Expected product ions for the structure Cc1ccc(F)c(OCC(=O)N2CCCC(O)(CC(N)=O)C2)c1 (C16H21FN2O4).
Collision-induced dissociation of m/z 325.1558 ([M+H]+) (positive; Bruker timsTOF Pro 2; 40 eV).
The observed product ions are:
strong (>30%): 96.081 139.056 109.089 136.076 165.079 138.091 124.076 109.045 153.103 111.061
medium (5-30%): 234.129 91.054 108.081 81.070 141.103 262.123
Collision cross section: 173.5
